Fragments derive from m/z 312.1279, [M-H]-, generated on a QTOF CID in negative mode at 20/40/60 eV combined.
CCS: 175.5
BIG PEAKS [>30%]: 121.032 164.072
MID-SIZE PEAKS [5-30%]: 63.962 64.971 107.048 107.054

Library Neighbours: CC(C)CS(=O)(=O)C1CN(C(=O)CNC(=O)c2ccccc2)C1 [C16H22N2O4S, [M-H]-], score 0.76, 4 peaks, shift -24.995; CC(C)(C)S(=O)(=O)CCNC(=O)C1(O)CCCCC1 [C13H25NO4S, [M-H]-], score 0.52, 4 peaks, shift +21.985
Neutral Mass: 313.1348
Candidate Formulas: C15H23NO4S (+1.3 ppm), C13H25F2NOS2 (+2.0 ppm), C12H24FNO5S (-2.4 ppm), C14H26Cl2FNO (-7.6 ppm); 33 CHNOPSFCl formulas within 10 ppm
Formula: C15H23NO4S
Smiles: Cc1ccc(OCC(=O)NCCS(=O)(=O)C(C)(C)C)cc1
